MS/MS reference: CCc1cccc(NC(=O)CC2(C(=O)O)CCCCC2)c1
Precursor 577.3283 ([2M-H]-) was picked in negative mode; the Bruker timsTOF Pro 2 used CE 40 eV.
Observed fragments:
120.081: 46, 167.071: 148, 244.167: 22, 270.150: 137, 288.161: 999
